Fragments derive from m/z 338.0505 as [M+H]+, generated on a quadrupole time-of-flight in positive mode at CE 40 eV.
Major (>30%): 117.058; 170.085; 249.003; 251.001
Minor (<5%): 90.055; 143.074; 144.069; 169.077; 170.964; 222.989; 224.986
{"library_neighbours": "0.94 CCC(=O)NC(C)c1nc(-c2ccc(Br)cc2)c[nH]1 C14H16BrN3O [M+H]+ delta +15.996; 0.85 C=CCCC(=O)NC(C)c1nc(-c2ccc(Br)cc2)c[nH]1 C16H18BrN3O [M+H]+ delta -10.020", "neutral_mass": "337.0426", "formula": "C14H16BrN3O2", "fragments": "249.003 C11H10BrN2+, 170.085 C11H10N2+, 169.077 C11H9N2+", "smiles": "COCC(=O)NC(C)c1nc(-c2ccc(Br)cc2)c[nH]1", "name": "N-{1-[4-(4-bromophenyl)-1H-imidazol-2-yl]ethyl}-2-methoxyacetamide"}
